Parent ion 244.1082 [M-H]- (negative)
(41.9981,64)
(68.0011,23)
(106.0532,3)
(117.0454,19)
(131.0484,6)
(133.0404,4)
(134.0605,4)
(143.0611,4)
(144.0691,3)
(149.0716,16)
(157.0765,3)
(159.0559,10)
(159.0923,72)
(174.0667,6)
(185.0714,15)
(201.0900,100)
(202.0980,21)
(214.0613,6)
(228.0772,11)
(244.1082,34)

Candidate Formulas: C8H16ClN7 (-0.4 ppm), C10H19ClF3N (-1.4 ppm), C13H15N3O2 (-3.9 ppm); 4 CHNOPSFCl formulas within 5 ppm
Formula: C13H15N3O2
Fragments: 201.0900 C11H11N3O-, 159.0923 C10H11N2-, 41.9981 CNO-
Class: Benzenoids > Benzene and substituted derivatives > Anilides
Smiles: CC(=O)Nc1ccc(C2=NNC(=O)CC2C)cc1
Instrument: Orbitrap ID-X
Collision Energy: NCE 45%
